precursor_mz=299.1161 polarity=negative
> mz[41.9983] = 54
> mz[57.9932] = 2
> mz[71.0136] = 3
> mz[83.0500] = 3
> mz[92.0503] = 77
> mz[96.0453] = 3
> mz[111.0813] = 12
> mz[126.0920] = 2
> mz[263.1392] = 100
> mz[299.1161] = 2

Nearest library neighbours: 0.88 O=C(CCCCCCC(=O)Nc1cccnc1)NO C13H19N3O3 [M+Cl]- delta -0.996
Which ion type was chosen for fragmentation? [M+Cl]-
What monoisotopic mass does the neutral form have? 264.1474
Which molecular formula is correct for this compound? C14H20N2O3
Unsaturation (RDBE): 6
Ontology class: Benzenoids / Benzene and substituted derivatives
NP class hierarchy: Amino acids and Peptides; Small peptides; Dipeptides
Annotated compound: Vorinostat
Compound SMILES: O=C(CCCCCCC(=O)Nc1ccccc1)NO
Which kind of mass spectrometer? Orbitrap ID-X, MSn scans merged into one pseudo-MS2
CE: merged NCE 15/20/40/60
